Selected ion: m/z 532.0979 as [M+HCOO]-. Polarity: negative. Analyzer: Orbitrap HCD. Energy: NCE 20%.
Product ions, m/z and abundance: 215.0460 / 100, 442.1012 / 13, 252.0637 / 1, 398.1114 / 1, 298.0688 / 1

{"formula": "C23H16F3N3O6", "groups": "carboxylic acid, benzene ring, pyrimidine, trifluoromethyl", "smiles": "O=c1c(C(=O)O)cn(-c2ccc3c(c2)oc(=O)n3C)c(=O)n1C1CCc2c1cccc2C(F)(F)F", "name": "Fulacimstat"}
